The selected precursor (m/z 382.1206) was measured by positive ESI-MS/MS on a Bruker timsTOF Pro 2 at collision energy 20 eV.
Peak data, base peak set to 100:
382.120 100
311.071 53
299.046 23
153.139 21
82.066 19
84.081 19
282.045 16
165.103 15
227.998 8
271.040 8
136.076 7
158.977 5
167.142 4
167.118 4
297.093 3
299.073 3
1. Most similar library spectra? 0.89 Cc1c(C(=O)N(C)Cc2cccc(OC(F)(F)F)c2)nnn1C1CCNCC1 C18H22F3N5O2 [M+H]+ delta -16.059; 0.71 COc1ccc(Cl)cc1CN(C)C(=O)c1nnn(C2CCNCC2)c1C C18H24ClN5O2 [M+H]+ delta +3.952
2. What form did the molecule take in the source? [M+H]+
3. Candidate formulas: C17H21Cl2N5O (+2.6 ppm), C14H24ClF4NO2S (-5.0 ppm), C10H20ClN9O3S (+9.2 ppm); 134 CHNOPSFCl formulas within 10 ppm
4. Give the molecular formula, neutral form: C17H21Cl2N5O
5. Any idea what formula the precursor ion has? C17H22Cl2N5O+
6. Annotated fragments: 299.046 C12H13Cl2N4O+; 158.977 C7H5Cl2+; 84.081 C5H10N+; 82.066 C5H8N+
7. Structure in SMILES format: Cc1c(C(=O)N(C)Cc2ccc(Cl)c(Cl)c2)nnn1C1CCNCC1
